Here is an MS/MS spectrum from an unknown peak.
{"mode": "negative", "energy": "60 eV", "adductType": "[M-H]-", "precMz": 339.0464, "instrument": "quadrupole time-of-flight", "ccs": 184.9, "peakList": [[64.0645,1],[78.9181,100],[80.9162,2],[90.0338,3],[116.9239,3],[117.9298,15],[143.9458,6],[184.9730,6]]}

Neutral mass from [M-H]-: 339.0464 + 1.0073 = 340.0537 Da.
Allowing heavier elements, C13H17BrN4O2 fits at +0.6 ppm (RDBE 7).
Assigned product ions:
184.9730 C6H6BrN2-, loss of C7H10N2O2
78.9181 Br-, loss of C13H16N4O2; bromide
Solution: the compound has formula C13H17BrN4O2 and SMILES O=C(c1[nH]nc(C2CC2)c1Br)N1CCOC2CNCC21.
